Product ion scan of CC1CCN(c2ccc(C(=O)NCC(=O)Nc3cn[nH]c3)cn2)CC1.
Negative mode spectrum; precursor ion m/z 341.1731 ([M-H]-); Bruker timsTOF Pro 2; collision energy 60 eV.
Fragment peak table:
82.042 233
92.027 196
108.019 999
117.047 114
131.048 79
142.045 81
158.063 113
174.015 26
175.123 546
175.128 208
197.068 102
